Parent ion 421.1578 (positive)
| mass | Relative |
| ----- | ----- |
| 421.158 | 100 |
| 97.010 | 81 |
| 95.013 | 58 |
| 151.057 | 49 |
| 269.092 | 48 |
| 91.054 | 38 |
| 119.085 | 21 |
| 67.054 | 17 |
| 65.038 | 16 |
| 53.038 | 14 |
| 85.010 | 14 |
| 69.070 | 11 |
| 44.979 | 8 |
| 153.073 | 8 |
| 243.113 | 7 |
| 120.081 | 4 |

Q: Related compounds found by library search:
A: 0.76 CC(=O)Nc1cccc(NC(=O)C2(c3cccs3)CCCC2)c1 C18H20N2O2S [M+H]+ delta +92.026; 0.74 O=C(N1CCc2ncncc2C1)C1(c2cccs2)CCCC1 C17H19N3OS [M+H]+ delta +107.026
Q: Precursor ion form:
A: [M+H]+
Q: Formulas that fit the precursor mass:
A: C24H24N2O3S (-0.6 ppm), C24H21F5O (-1.7 ppm), C12H24F3N6O5P (+1.7 ppm), C18H26ClF5O3 (+3.5 ppm); 93 CHNOPSFCl formulas within 5 ppm
Q: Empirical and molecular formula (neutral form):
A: C24H24N2O3S
Q: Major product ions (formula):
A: 269.092 C15H13N2O3+, 151.057 C9H11S+, 97.010 C5H5S+, 95.013 C5H3O2+, 91.054 C7H7+
Q: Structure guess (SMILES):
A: O=C(c1ccco1)N1CCc2ccc(NC(=O)C3(c4cccs4)CCCC3)cc2C1
Q: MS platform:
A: Orbitrap ID-X, MSn scans merged into one pseudo-MS2
Q: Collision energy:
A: merged NCE 20/40/45/60
